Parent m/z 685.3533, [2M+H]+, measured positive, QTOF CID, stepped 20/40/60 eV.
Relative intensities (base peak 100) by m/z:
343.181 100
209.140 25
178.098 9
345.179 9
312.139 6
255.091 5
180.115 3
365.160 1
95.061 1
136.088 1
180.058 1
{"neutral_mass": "342.1726", "formula": "C15H26N4O3S", "smiles": "CNC(=O)C1CN(S(=O)(=O)CC(C)(C)C)CC1c1cnn(C)c1"}
